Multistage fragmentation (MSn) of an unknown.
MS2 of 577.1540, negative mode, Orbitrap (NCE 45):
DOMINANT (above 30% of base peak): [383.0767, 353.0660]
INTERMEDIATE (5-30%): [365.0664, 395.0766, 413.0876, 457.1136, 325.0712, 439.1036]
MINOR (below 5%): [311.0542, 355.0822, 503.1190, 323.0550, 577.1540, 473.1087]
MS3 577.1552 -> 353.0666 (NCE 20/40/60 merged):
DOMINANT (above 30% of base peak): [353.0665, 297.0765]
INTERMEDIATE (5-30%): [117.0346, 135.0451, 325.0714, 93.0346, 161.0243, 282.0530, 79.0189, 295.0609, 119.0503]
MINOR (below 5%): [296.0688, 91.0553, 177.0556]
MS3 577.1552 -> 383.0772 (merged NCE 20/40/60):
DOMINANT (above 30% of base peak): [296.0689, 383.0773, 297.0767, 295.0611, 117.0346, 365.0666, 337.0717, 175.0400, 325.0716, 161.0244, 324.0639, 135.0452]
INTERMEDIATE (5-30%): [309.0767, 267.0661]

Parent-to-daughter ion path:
C27H29O14- -(C8H16O7)-> C19H13O7-
C27H29O14- -(C7H14O6)-> C20H15O8-
Precursor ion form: [M-H]-. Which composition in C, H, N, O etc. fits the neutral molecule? C27H30O14. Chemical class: Flavonoids. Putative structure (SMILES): CC1OC(c2c(O)c(C3OC(CO)C(O)C(O)C3O)c3oc(-c4ccc(O)cc4)cc(=O)c3c2O)C(O)C(O)C1O. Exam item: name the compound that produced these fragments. Isoviolanthin.
